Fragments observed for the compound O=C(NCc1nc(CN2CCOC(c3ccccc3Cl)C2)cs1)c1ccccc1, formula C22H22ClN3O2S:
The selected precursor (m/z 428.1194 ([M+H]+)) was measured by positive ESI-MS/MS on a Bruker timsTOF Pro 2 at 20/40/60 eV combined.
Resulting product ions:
strong (>30%): 105.034 231.059 428.120
medium (5-30%): 77.039 134.061
weak (<5%): 98.007 166.042 274.102 355.067
CCS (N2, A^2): 195.3
